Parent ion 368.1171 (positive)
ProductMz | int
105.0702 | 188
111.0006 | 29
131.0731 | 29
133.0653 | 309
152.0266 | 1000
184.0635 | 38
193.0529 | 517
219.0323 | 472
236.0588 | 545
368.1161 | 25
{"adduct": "[M+H]+", "formula": "C20H18ClN3O2", "precursor_ion": "C20H19ClN3O2+", "smiles": "Cc1c(C(=O)NC2CCOc3ccccc32)cnn1-c1ccccc1Cl", "instrument": "Bruker timsTOF Pro 2", "collision_energy": "40 eV", "ccs": "274.8"}
